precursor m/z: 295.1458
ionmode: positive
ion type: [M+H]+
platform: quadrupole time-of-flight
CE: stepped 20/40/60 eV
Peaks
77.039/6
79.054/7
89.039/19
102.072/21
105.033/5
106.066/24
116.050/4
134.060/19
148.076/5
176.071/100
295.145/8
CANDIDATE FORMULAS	C15H19FN2O3 (+1.9 ppm), C10H23ClN6S (-2.8 ppm), C18H18N2O2 (+5.8 ppm), C15H19F5 (-7.4 ppm), C23H18 (-7.9 ppm); 25 CHNOPSFCl formulas within 10 ppm
FORMULA	C15H19FN2O3
PRECURSOR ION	C15H20FN2O3+
FRAGMENTS	134.060 C8H8NO+; 106.066 C7H8N+; 102.072 C5H9FN+
GROUPS	amide; alcohol; benzene ring; pyrrolidine
SMILES	CC(=O)NCc1ccc(C(=O)N2CC(F)CC2CO)cc1
